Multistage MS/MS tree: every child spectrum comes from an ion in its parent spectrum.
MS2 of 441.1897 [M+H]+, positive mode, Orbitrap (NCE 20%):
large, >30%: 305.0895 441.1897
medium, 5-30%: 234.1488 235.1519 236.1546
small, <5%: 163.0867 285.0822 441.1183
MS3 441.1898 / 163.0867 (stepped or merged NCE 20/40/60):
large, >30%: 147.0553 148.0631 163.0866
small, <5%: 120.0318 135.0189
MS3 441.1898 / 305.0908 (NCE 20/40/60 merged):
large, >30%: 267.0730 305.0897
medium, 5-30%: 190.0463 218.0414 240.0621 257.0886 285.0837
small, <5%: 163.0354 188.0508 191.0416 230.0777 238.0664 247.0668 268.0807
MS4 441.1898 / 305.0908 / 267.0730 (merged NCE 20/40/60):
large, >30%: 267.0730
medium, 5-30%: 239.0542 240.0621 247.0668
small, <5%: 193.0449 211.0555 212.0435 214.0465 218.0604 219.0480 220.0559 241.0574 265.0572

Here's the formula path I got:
C24H24F3N4O+, minus C15H13F3N2 gives C9H11N2O+
C24H24F3N4O+, minus C8H12N2 gives C16H12F3N2O+, minus FH3O gives C16H9F2N2+
Formula:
C24H23F3N4O
Compound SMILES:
c1(F)ccc(F)c(-c2ccnc(N3CCC(F)C3)c2C(=O)Nc2ccc(C(C)C)nc2)c1
Which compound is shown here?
Nav1.1 activator 1
